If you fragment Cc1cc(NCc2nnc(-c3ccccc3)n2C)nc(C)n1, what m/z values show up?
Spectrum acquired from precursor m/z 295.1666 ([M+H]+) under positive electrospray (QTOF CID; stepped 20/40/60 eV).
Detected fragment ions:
77.040 8 C6H5+
95.061 4 C5H7N2+
103.055 3
118.066 45
136.088 100 C7H10N3+
160.088 43 C9H10N3+
172.088 27 C10H10N3+
295.167 98 C16H19N6+
Collision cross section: 180.2
